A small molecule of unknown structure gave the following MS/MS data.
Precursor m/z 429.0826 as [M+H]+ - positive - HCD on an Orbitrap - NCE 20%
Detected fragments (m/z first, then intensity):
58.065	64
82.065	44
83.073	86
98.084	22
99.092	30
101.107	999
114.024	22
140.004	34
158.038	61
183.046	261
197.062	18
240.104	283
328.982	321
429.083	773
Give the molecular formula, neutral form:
C17H21ClN4O3S2
In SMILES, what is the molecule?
Cc1c(Cl)cccc1S(=O)(=O)Nc1nc(CC(=O)N2CCN(C)CC2)cs1
